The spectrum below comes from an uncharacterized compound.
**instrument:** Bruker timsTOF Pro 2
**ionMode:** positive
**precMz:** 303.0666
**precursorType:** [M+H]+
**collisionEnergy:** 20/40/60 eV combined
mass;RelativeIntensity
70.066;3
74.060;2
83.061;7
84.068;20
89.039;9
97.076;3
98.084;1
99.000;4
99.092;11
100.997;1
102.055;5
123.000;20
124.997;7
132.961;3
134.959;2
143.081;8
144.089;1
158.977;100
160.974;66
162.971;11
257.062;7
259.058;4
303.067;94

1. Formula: C13H16Cl2N2O2
2. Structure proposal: C1CN(CC(=O)O)CCN1Cc1cccc(Cl)c1Cl
